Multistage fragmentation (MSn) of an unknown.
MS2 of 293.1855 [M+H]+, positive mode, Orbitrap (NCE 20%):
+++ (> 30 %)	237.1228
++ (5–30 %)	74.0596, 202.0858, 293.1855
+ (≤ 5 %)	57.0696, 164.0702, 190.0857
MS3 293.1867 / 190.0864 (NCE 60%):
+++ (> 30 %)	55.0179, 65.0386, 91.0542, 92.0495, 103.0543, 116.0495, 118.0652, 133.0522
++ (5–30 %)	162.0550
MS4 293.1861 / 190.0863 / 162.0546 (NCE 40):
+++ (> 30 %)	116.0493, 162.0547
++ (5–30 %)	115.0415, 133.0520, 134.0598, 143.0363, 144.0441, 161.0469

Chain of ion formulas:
C16H25N2O3+, minus C5H13NO gives C11H12NO2+, minus C2H4 gives C9H8NO2+
FORMULA: C16H24N2O3
CLASS: Quinolines and derivatives / Hydroquinolines
SMILES: CC(C)(C)NCC(O)COc1cccc2c1CCC(=O)N2
NAME: Carteolol
